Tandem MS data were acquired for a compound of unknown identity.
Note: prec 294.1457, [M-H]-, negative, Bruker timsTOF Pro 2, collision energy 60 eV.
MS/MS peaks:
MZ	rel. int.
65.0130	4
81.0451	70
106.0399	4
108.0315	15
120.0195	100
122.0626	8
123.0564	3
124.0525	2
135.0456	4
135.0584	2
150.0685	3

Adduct [M-H]- -> M = 294.1457 + 1.0073 = 295.1530 Da
Filtering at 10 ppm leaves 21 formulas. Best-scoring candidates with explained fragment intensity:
C14H21N3O4 -0.8 ppm, 100%
C15H17N7 -5.3 ppm, 91%
C10H17N9O2 +8.3 ppm, 100%
C12H18FN7O -9.2 ppm, 100%
C14H21F4NO -10.0 ppm, 52%
Fragment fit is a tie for C14H21N3O4 and C10H17N9O2. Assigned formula C14H21N3O4 (-0.8 ppm, RDBE 6).
With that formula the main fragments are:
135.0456 C8H7O2-, loss of C6H13N3O2
122.0626 C7H8NO-, loss of C7H12N2O3
120.0195 C5H2N3O-, loss of C9H18O3
106.0399 C5H4N3-, loss of C9H16O4
81.0451 C4H5N2-, loss of C10H15NO4
65.0130 C3HN2-, loss of C11H19NO4
Substructures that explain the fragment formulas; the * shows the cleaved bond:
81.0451 *c1cc(C)[nH]n1
65.0130 *c1cc(*)[nH]n1
The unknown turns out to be 3-ethoxy-2,2-dimethyl-1-(5-methyl-1H-pyrazole-3-amido)cyclobutane-1-carboxylic acid; its formula is C14H21N3O4 and its SMILES is CCOC1CC(NC(=O)c2cc(C)[nH]n2)(C(=O)O)C1(C)C.
